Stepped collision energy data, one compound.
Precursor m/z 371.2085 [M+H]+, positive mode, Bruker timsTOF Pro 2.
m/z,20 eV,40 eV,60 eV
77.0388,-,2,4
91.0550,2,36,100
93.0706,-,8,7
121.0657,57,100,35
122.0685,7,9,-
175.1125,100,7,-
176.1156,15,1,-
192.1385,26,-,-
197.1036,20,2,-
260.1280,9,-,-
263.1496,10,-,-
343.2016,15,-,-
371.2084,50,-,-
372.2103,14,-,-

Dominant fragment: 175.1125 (C12H15O+) at low energy, 91.0550 (C7H7+) at high energy.
Q: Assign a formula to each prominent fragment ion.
263.1496 C13H19N4O2+; 197.1036 C8H13N4O2+; 192.1385 C12H18NO+; 175.1125 C12H15O+; 121.0657 C8H9O+; 91.0550 C7H7+
Neutral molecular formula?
C20H26N4O3
Chemical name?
N-{[1-(2-methoxyphenyl)cyclobutyl]methyl}-1-[(3-methyloxetan-3-yl)methyl]-1H-1,2,3-triazole-4-carboxamide
Which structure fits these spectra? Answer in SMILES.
COc1ccccc1C1(CNC(=O)c2cn(CC3(C)COC3)nn2)CCC1
